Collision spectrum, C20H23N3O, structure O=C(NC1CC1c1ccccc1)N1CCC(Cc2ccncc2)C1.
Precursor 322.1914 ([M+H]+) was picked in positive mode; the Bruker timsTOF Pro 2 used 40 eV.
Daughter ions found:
+++, above 30% of base peak: 118.066 [C8H8N+]	130.066 [C9H8N+]	131.074 [C9H9N+]	144.081 [C10H10N+]	146.097 [C10H12N+]	189.103 [C11H13N2O+]. ++, 5-30%: 117.058 [C8H7N+].
